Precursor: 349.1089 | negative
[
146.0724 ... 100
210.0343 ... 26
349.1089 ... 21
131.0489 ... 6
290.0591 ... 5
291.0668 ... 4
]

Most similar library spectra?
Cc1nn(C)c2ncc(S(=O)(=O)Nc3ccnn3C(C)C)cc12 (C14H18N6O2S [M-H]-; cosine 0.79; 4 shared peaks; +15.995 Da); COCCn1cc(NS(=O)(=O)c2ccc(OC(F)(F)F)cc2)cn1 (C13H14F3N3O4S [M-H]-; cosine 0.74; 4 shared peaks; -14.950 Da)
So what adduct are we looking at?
[M-H]-
Mass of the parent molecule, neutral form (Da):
350.1161
Identify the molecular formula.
C14H18N6O3S
Which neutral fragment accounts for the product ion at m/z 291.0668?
C3H6O
Hydrogen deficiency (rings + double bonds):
9
Candidate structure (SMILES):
COCCn1cc(NS(=O)(=O)c2cnc3c(c2)c(C)nn3C)cn1
Which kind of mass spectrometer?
Orbitrap ID-X, MSn scans merged into one pseudo-MS2
Energy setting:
stepped or merged NCE 20/40/45/60
